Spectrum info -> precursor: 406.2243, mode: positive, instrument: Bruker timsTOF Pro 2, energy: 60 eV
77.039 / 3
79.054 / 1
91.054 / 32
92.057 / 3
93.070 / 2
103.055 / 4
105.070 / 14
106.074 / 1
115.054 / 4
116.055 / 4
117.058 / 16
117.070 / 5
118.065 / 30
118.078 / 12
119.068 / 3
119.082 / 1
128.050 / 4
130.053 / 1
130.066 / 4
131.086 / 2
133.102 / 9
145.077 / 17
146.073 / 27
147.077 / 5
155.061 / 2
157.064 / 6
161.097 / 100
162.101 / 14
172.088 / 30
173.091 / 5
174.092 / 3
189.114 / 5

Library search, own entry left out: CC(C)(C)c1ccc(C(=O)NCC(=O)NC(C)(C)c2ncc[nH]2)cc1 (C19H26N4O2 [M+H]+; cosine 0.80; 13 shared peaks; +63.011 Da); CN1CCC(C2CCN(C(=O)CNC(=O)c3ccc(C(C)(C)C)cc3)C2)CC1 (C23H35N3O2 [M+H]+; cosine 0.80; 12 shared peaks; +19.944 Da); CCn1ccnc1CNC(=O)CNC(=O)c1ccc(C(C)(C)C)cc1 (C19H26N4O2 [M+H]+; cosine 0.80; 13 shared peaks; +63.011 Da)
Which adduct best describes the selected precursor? [M+H]+
What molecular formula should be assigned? C23H27N5O2
Major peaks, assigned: 161.097 C11H13O+, 118.065 C8H8N+, 91.054 C7H7+
Motif-indicating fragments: 91.054 = benzyl/tropylium
Q: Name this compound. 2-[(4-tert-butylphenyl)formamido]-N-{1-[4-(1H-1,2,4-triazol-1-yl)phenyl]ethyl}acetamide
Give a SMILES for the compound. CC(NC(=O)CNC(=O)c1ccc(C(C)(C)C)cc1)c1ccc(-n2cncn2)cc1
